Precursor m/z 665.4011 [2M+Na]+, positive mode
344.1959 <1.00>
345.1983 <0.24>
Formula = C17H27N3O3
Instrument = Bruker timsTOF Pro 2
Collision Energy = 20 eV
Ccs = 274.1
